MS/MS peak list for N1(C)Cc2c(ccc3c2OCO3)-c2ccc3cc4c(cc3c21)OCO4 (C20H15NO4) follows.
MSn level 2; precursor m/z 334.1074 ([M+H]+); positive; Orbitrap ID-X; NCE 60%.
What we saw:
318.0758 100 C19H12NO4+
276.1015 9 C18H14NO2+
261.0781 7 C17H11NO2+
319.0830 6 C19H13NO4+
290.0811 6 C18H12NO3+
304.0966 4 C19H14NO3+
289.0736 3 C18H11NO3+
246.0915 3 C17H12NO+
218.0961 2
